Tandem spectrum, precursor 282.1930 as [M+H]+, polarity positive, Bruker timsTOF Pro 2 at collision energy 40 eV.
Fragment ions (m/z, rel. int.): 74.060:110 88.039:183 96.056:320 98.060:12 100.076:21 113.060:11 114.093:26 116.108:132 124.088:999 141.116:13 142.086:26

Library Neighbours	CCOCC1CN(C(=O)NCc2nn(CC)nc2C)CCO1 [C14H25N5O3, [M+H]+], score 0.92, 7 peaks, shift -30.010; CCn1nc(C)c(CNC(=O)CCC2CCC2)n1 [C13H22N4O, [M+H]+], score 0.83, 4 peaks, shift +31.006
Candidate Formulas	C13H23N5O2 (+2.0 ppm), C11H28N3O3P (-3.9 ppm), C12H28ClN3O2 (-4.6 ppm); 6 CHNOPSFCl formulas within 10 ppm
Formula	C13H23N5O2
Fragments	124.088 C6H10N3+; 116.108 C6H14NO+; 96.056 C4H6N3+; 88.039 C3H6NO2+; 74.060 C3H8NO+
Smiles	CCn1nc(C)c(CNC(=O)N(CCO)C2CCC2)n1
Name	3-cyclobutyl-1-[(2-ethyl-5-methyl-2H-1,2,3-triazol-4-yl)methyl]-3-(2-hydroxyethyl)urea
